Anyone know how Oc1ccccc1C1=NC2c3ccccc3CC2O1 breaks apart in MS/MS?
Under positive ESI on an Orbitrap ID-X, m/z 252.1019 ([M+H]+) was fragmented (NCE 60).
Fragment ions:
Major [> 30 %]: 115.0546	120.0448	121.0289	132.0813. Moderate [5–30 %]: 65.0387	117.0577. Minor [≤ 5 %]: 91.0544	92.0497	93.0338	111.0445	130.0406.
